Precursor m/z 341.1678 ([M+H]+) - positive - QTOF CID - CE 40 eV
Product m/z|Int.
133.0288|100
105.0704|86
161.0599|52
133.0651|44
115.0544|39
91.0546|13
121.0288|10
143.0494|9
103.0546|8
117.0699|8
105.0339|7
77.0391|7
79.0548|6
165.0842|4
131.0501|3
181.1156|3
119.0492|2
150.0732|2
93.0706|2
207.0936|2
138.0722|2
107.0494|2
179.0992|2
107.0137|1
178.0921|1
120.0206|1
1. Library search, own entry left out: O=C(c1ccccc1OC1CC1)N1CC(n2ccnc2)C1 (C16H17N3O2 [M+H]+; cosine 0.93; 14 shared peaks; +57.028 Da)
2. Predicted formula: C17H22F2N2O3
3. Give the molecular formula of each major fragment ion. 161.0599 C10H9O2+, 133.0288 C8H5O2+, 105.0704 C8H9+
4. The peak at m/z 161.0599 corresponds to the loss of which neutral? C7H14F2N2O
5. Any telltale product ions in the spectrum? 105.0339 = benzoyl, 77.0391 = phenyl
6. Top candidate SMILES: C=CCOc1ccccc1C(=O)N1CCN(CC(F)(F)CO)CC1
7. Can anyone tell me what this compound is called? 2,2-difluoro-3-{4-[2-(prop-2-en-1-yloxy)benzoyl]piperazin-1-yl}propan-1-ol
